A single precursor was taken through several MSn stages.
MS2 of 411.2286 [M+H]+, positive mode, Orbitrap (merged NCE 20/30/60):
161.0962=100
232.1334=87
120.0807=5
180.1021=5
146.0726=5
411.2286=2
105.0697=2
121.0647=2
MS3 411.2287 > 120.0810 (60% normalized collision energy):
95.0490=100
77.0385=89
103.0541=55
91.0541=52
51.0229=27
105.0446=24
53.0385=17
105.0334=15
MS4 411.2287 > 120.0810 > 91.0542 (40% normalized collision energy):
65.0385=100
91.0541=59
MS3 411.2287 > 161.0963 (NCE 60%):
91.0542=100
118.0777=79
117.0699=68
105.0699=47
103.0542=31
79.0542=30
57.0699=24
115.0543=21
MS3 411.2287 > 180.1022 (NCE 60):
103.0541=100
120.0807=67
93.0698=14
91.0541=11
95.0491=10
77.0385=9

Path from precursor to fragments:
C24H31N2O4+ -(C16H21NO4)-> C8H10N+ -(CH3N)-> C7H7+
C24H31N2O4+ -(C13H18N2O3)-> C11H13O+
C24H31N2O4+ -(C14H17NO2)-> C10H14NO2+
Q: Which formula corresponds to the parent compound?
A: C24H30N2O4
Q: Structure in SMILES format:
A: O=C(OC)C(Cc1ccccc1)NC(=O)CCNC(=O)c1ccc(C(C)(C)C)cc1
